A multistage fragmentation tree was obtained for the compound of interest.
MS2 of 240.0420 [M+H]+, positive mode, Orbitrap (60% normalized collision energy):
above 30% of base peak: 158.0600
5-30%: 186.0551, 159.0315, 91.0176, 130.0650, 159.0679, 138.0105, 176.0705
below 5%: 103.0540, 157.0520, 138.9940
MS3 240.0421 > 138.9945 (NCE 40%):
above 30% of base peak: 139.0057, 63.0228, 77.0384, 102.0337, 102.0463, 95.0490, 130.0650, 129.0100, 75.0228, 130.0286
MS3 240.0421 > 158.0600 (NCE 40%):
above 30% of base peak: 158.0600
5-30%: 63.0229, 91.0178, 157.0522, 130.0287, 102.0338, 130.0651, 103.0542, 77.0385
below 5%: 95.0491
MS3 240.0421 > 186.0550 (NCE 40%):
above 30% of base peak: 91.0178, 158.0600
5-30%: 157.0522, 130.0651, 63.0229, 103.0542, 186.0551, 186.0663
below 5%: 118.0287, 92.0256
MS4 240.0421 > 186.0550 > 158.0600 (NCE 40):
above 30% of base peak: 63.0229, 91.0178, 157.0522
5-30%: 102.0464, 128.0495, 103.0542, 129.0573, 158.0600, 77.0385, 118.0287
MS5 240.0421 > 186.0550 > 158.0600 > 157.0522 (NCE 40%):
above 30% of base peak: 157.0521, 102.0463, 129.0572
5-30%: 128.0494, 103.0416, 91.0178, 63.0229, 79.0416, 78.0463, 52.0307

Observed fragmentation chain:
C11H11ClNO3+ -(C4H7NO2)-> C7H4ClO+
C11H11ClNO3+ -(CH3ClO2)-> C10H8NO+
C11H11ClNO3+ -(ClH3O)-> C11H8NO2+ -(CO)-> C10H8NO+ -(H)-> C10H7NO+
{"formula": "C11H10ClNO3", "smiles": "O=C(O)c1ccc(Cl)c(N2CCCC2=O)c1", "name": "4-chloro-3-(2-oxopyrrolidin-1-yl)benzoic Acid"}
